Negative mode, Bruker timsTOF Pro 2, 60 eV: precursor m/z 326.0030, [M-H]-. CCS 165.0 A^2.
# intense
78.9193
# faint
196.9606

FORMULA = C13H14BrNO4
DIAGNOSTIC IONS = 78.9193 = bromide
SMILES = O=C(NC1COCC1O)C1COc2ccc(Br)cc21
NAME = rac-5-bromo-N-[(3R,4S)-4-hydroxyoxolan-3-yl]-2,3-dihydro-1-benzofuran-3-carboxamide
